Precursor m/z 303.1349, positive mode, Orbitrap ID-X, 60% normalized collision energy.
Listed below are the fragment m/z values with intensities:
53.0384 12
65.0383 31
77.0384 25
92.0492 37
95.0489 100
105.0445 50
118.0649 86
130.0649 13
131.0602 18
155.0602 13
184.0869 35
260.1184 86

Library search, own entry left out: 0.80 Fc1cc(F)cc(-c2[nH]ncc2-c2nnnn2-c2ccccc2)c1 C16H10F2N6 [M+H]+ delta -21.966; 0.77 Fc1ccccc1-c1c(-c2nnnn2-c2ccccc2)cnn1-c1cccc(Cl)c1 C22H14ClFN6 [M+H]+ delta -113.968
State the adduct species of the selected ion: [M+H]+
Monoisotopic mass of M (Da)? 302.1280
Which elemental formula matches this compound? C17H14N6
Anything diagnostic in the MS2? 77.0384 = phenyl
Functional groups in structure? benzene ring, pyrazole
State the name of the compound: 5-(5-methyl-1-phenyl-1H-pyrazol-4-yl)-1-phenyl-1H-tetraazole
Which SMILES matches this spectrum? Cc1c(-c2nnnn2-c2ccccc2)cnn1-c1ccccc1
